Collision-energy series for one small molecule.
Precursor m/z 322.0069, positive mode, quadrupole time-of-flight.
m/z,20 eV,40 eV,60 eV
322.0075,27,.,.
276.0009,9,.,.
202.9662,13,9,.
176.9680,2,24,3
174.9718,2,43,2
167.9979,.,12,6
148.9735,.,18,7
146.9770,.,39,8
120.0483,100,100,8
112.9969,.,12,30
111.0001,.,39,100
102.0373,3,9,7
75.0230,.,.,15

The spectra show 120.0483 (C4H10NOS+) as the strongest signal at low energy, with 111.0001 (C6H4Cl+) taking its place at high energy.
{"adduct": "[M+H]+", "formula": "C12H13Cl2NO3S", "smiles": "O=C(O)C(c1ccc(Cl)c(Cl)c1)N1CCS(=O)CC1"}
